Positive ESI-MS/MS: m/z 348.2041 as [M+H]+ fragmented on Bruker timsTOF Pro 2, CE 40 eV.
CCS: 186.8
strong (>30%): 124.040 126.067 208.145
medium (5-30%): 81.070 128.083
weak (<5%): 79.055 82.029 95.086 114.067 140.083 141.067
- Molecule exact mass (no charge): 347.1957
- Key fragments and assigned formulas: 208.145 C11H18N3O+, 128.083 C5H10N3O+, 126.067 C5H8N3O+, 124.040 C6H6NO2+, 81.070 C6H9+
- Calculated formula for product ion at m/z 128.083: C5H10N3O+
- m/z 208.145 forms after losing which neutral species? C6H8N2O2
- Based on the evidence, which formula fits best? C17H25N5O3
- In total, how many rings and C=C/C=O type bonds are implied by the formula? 8
- Present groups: amide
- Structure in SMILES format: Cn1nc(CC2CCCCC2NC(=O)c2nc(C)oc2C)n(C)c1=O
